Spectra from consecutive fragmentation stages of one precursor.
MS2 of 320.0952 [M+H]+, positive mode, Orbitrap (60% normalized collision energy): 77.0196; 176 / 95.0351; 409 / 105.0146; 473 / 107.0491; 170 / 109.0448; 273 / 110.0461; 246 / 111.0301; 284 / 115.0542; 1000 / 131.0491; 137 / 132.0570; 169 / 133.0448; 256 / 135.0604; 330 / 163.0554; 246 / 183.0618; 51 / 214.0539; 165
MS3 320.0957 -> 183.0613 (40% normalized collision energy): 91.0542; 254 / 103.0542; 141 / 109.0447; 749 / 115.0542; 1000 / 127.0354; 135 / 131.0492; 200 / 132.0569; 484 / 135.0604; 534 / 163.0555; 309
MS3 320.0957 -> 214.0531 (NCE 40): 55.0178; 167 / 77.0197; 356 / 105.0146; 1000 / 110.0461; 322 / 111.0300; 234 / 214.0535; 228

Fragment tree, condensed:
C14H12F2N5O2+ -(C4H3N5O)-> C10H9F2O+
C14H12F2N5O2+ -(C7H6O)-> C7H6F2N5O+
formula: C14H11F2N5O2
smiles: FC(F)C1Oc2ccccc2CC1c1nc(-c2ncn[nH]2)no1
